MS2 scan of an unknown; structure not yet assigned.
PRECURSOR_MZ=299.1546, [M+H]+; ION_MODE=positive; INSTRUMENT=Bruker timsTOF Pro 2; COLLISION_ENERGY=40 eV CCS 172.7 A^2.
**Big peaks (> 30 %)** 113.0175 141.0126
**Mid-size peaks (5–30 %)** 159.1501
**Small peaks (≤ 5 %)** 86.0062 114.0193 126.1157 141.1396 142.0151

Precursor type [M+H]+; M(neutral) = 299.1546 - 1.0073 = 298.1473 Da.
With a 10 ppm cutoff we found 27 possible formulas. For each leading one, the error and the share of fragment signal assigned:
C10H23FN4O3S -0.6 ppm, 11%
C13H22N4O2S +3.3 ppm, 96%
C12H24ClFN2O3 +4.6 ppm, 65%
C8H20F2N8S -8.9 ppm, 38%
Discriminating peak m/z 86.0062: C13H22N4O2S explains as C3H4NS+; C12H24ClFN2O3 has no candidate.
Taking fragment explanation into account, C13H22N4O2S ranks highest (+3.3 ppm; RDBE 5).
Interpreting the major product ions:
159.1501 C8H19N2O+, loss of C5H4N2OS
141.1396 C8H17N2+, loss of C5H6N2O2S
141.0126 C5H5N2OS+, loss of C8H18N2O
113.0175 C4H5N2S+, loss of C9H18N2O2
86.0062 C3H4NS+, loss of C10H19N3O2
These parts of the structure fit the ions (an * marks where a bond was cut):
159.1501 *N1CCN(CC(C)O)CC1C
141.1396 *C(C)CN1CCN(*)C(C)C1
141.0126 *C(=O)c1cnc(NC)s1
113.0175 *c1cnc(NC)s1
It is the C13H22N4O2S compound drawn as CNc1ncc(C(=O)N2CCN(CC(C)O)CC2C)s1.
